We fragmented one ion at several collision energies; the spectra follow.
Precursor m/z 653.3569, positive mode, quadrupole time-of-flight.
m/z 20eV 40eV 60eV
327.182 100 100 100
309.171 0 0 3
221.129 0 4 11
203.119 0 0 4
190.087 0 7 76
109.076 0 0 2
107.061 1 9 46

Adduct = [2M+H]+
Formula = C18H22N4O2
Name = N-[(6-aminopyridin-3-yl)methyl]-N-methyl-4-(morpholin-4-yl)benzamide
Smiles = CN(Cc1ccc(N)nc1)C(=O)c1ccc(N2CCOCC2)cc1
